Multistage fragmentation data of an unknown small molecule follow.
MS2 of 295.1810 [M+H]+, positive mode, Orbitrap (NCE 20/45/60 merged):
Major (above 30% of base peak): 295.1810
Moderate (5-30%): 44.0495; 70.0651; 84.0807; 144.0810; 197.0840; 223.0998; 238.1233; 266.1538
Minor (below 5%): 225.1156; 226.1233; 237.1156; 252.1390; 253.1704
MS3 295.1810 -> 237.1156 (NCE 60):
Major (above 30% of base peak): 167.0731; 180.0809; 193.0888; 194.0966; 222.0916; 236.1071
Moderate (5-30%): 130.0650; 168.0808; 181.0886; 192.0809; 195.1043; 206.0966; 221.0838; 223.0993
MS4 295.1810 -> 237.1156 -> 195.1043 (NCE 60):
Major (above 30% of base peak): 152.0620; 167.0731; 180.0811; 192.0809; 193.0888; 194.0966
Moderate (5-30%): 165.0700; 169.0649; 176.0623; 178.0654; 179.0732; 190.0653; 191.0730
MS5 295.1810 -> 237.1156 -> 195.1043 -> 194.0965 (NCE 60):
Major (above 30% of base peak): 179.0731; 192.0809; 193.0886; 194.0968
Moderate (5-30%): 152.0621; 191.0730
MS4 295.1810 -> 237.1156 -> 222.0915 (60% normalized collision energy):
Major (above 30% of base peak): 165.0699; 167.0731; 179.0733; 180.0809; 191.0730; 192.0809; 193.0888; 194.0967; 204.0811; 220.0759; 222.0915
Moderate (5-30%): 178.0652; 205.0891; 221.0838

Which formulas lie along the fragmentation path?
C19H23N2O+ -(C3H8N)-> C16H15NO+ -(C2H2O)-> C14H13N+ -(H)-> C14H12N+
C19H23N2O+ -(C3H8N)-> C16H15NO+ -(CH3)-> C15H12NO+
- Formula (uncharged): C19H22N2O
- Candidate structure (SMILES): CCC12CCCN3CCc4c(n(c5ccccc45)C(=O)C1)C32
- Known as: eburnamonine
